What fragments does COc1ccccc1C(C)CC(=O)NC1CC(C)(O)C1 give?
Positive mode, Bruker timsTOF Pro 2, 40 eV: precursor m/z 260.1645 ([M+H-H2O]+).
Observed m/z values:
135.081:100[C9H11O+] 120.057:6[C8H8O+] 105.070:54[C8H9+] 103.055:12[C8H7+] 84.081:7[C5H10N+] 79.054:11[C6H7+] 77.038:6[C6H5+]
